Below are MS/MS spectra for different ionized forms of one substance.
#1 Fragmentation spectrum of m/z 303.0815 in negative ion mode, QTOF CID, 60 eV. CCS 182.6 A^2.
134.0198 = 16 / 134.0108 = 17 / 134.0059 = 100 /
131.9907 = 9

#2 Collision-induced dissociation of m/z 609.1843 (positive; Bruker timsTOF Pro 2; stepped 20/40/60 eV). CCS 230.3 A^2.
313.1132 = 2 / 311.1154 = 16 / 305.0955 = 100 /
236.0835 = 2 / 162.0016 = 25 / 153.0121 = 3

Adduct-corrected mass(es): 304.0888 from 303.0815 as [M-H]-, 304.0885 from 609.1843 as [2M+H]+.
Q: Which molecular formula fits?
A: C15H16N2O3S
Q: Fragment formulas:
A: from the [2M+H]+ precursor, 305.0955 C15H17N2O3S+, 162.0016 C8H4NOS+
Q: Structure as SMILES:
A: O=C(c1ccc2ncsc2c1)N1CCC(CC(=O)O)CC1
